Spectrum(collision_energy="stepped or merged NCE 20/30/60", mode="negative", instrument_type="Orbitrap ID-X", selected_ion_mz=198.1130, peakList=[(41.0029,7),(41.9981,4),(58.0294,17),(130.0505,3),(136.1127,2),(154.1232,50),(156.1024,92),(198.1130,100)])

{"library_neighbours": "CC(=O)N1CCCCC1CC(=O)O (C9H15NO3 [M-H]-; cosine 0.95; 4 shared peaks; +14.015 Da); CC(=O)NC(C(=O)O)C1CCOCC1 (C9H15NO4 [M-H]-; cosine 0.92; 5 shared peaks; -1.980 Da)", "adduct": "[M-H]-", "neutral_mass": "199.1208", "formula": "C10H17NO3", "smiles": "CC(=O)NC1(C(=O)O)CCC(C)CC1"}
